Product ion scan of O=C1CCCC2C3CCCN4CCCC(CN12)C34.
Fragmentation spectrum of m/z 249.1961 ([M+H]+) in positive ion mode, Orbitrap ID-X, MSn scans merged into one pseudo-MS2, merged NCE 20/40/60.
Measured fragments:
Strong:
249.1958
Medium:
148.1119	150.1276	176.1069	110.0963
Weak:
112.0756	98.0600	96.0807
